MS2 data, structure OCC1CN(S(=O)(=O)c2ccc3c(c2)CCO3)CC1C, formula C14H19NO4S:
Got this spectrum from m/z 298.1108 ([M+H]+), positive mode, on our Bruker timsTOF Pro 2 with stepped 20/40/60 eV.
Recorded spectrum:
(183.012,100) / (119.050,87) / (298.112,78) / (91.055,45) / (135.045,33) / (114.092,12) / (98.097,12) / (280.101,8) / (96.081,5) / (107.050,3)
